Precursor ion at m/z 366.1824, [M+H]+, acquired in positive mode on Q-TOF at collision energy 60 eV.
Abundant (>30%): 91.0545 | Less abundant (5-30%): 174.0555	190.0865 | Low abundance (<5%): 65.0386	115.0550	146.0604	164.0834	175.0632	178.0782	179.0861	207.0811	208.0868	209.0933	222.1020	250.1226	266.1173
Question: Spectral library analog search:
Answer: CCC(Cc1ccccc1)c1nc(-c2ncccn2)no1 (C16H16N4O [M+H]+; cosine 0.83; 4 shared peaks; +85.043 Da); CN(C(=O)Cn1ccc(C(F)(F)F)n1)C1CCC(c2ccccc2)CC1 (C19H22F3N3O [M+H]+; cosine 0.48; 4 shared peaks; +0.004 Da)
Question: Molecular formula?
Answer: C21H23N3O3
Question: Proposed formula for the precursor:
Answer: C21H24N3O3+
Question: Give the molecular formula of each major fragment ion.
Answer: 207.0811 C15H11O+, 190.0865 C11H12NO2+, 175.0632 C10H9NO2+, 91.0545 C7H7+
Question: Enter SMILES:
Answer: COc1cc2c(cc1OC)C(c1ccccc1)N(Cc1nnc(C)o1)CC2
